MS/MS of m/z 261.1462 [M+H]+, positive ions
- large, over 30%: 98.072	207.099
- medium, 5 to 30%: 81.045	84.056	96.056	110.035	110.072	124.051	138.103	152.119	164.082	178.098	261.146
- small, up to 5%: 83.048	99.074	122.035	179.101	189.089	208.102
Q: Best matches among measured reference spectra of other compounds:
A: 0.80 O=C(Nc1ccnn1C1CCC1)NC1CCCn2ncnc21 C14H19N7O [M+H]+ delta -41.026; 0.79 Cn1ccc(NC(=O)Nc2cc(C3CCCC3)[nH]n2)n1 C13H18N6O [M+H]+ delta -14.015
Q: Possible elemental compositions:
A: C12H16N6O (+1.4 ppm), C9H17FN6O2 (-3.0 ppm), C11H21ClN4O (-5.6 ppm), C7H16F4N6 (+6.4 ppm), C14H22F2S (-8.1 ppm); 14 CHNOPSFCl formulas within 10 ppm
Q: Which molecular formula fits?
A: C12H16N6O
Q: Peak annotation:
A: 207.099 C8H11N6O+, 164.082 C8H10N3O+, 138.103 C7H12N3+, 124.051 C5H6N3O+, 110.035 C4H4N3O+, 98.072 C4H8N3+, 96.056 C4H6N3+, 84.056 C3H6N3+
Q: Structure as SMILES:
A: N(C(=O)Nc1ccnn1CC1CC1)c1ccn(C)n1
Q: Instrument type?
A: Bruker timsTOF Pro 2
Q: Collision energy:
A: 20/40/60 eV combined
Q: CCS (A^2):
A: 159.9
